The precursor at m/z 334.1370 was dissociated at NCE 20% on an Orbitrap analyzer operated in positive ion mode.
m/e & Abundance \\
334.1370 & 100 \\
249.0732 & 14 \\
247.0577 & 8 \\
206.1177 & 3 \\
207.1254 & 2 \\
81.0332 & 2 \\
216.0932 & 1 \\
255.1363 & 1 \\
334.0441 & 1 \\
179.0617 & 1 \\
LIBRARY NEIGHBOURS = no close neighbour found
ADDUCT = [M+H]+
FORMULA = C20H19N3S
FRAGMENTS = 249.0732 C17H13S+; 247.0577 C17H11S+
SMILES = c1ccc(Sc2cccc3ccccc23)c(CNC2=NCCN2)c1
